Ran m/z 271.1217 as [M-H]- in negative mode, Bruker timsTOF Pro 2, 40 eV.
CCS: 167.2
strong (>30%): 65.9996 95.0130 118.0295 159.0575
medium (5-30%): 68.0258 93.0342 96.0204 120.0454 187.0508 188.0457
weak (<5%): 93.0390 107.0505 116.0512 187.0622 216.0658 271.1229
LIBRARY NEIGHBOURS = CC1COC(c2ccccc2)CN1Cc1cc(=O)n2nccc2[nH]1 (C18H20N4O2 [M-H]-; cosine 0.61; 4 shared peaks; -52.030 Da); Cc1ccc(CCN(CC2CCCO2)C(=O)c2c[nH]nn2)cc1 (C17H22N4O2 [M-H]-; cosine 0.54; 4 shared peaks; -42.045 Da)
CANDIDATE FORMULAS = C11H17FN4O3 (+1.9 ppm), C9H22FN2O4P (-4.2 ppm), C14H16N4O2 (+6.1 ppm), C19H16N2 (-8.7 ppm); 19 CHNOPSFCl formulas within 10 ppm
FORMULA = C14H16N4O2
PRECURSOR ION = C14H15N4O2-
FRAGMENTS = 120.0454 C7H6NO-; 118.0295 C7H4NO-; 96.0204 C3H2N3O-; 93.0342 C6H5O-; 68.0258 C2H2N3-
RDBE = 9
SMILES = C1(COc2ccccc2CNC(=O)c2c[nH]nn2)CC1
